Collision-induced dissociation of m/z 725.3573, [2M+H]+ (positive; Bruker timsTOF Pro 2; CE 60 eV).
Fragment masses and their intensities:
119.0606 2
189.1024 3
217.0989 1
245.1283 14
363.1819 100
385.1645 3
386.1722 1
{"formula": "C21H22N4O2", "smiles": "Cc1cc(NC(=O)CCn2cnc3ccccc32)ccc1N1CCCC1=O"}
